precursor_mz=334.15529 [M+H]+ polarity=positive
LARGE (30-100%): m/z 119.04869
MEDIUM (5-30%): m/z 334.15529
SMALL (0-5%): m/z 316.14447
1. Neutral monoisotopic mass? 333.1477
2. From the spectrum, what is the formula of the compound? C20H19N3O2
3. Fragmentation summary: 119.04869 C8H7O+
4. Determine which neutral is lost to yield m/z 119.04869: C12H13N3O
5. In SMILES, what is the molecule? Cc1ccccc1C(=O)Nc1ccccc1Cc1nc(C2CC2)no1
6. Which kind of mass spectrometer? Orbitrap ID-X
7. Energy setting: 15% (normalized)
